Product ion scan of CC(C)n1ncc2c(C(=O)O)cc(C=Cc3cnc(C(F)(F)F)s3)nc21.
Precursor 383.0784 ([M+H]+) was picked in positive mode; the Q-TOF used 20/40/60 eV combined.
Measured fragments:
mz 188.028 abund 175; mz 202.050 abund 136; mz 232.018 abund 134; mz 246.033 abund 339; mz 271.029 abund 125; mz 277.054 abund 128; mz 341.032 abund 997; mz 383.080 abund 999
Collision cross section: 192.9
